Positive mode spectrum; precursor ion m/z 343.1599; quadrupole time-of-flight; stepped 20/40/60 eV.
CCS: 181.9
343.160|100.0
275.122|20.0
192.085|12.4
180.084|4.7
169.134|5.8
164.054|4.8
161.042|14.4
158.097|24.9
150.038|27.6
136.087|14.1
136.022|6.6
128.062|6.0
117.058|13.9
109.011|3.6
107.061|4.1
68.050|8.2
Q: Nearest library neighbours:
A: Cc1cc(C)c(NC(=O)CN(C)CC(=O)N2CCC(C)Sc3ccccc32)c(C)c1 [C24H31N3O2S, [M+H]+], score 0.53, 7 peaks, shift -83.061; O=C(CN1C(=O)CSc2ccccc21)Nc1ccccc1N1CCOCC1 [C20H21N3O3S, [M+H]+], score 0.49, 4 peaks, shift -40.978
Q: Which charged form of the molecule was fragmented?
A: [M+H]+
Q: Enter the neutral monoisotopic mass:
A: 342.1514
Q: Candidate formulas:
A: C18H22N4OS (+3.5 ppm), C12H25Cl2FN6 (+7.1 ppm), C11H19FN10S (+8.0 ppm); 54 CHNOPSFCl formulas within 10 ppm
Q: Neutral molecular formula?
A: C18H22N4OS
Q: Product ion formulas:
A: 275.122 C15H19N2OS+, 158.097 C11H12N+, 150.038 C8H8NS+
Q: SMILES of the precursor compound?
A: CC1CCN(C(=O)CN2CC(n3cccn3)C2)c2ccccc2S1
